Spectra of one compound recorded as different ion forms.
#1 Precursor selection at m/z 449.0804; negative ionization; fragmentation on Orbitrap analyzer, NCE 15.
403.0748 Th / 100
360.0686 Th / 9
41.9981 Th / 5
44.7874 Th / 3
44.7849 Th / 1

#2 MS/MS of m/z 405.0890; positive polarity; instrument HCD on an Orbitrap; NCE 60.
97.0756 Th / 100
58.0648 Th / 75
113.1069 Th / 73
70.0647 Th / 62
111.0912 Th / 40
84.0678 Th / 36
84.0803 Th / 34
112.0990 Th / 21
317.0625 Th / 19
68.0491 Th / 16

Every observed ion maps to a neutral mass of 404.0822 from 449.0804 as [M+HCOO]-; 404.0817 from 405.0890 as [M+H]+.
{"formula": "C14H20N4O6S2", "fragments": "from the [M+HCOO]- precursor, 403.0748 C14H19N4O6S2-; 360.0686 C13H18N3O5S2-; 41.9981 CNO-", "smiles": "COC(=O)c1csc(S(=O)(=O)N2CCN(C(C)C(=O)NC(N)=O)CC2)c1"}
